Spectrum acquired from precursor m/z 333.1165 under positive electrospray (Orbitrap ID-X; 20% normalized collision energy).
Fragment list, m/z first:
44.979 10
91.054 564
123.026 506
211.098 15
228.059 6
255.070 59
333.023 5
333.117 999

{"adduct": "[M+H]+", "formula": "C19H16N4S", "smiles": "Cn1nc(-c2ccccc2)c2c(=S)n(Cc3ccccc3)ncc21"}
